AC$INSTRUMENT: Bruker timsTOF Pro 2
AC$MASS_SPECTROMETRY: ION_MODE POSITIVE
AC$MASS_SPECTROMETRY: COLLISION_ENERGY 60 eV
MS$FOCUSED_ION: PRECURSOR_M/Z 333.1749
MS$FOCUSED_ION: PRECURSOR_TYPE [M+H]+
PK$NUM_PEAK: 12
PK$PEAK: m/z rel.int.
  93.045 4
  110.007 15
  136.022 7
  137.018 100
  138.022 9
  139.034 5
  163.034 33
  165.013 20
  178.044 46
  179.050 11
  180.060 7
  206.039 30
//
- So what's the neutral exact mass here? 332.1671
- What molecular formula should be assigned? C17H24N4OS
- Proposed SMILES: Cc1nc(N)c2c(C)c(C(=O)N3CC(C)CCCC3C)sc2n1
- Compound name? 6-(2,6-dimethylazepane-1-carbonyl)-2,5-dimethylthieno[2,3-d]pyrimidin-4-amine
